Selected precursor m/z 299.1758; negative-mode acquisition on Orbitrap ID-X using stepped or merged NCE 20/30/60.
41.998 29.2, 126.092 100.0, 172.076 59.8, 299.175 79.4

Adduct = [M-H]-
Neutral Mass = 300.1838
Formula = C18H24N2O2
Diagnostic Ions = 41.998 = cyanate
Rdbe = 8
Smiles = Cc1ccc(N2CC(NC(=O)C3CCCCC3)CC2=O)cc1
